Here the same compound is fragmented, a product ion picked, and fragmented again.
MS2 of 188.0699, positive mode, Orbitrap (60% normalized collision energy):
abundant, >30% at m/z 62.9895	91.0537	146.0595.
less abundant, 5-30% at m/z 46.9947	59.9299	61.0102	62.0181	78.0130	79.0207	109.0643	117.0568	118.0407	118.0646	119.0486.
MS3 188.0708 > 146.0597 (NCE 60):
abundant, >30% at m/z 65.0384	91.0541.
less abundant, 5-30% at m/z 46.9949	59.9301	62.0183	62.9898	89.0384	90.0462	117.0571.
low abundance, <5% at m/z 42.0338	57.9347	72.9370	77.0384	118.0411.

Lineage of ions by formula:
C11H10NO2+ -(C2H2O)-> C9H8NO+
{"adduct": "[M+H-H2O]+", "formula": "C11H11NO3", "smiles": "O=C(O)CCN1Cc2ccccc2C1=O"}
